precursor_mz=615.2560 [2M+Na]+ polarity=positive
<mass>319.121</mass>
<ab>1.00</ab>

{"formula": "C18H17FN2O", "instrument": "Bruker timsTOF Pro 2", "collision_energy": "20 eV", "ccs": "219.7"}
